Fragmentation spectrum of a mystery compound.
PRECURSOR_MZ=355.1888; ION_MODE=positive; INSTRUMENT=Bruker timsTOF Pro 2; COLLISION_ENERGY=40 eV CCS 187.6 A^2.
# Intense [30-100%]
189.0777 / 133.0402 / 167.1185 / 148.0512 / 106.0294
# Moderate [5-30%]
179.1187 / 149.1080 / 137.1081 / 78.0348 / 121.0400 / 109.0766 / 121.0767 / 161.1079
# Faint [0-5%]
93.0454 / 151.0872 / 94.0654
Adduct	[M+H]+
Neutral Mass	354.1804
Formula	C18H22N6O2
Rdbe	11
Smiles	CCn1cc(C2OCCC2CNc2ncccc2-c2nc(C)no2)cn1
Name	N-{[(2S,3R)-2-(1-ethyl-1H-pyrazol-4-yl)oxolan-3-yl]methyl}-3-(3-methyl-1,2,4-oxadiazol-5-yl)pyridin-2-amine
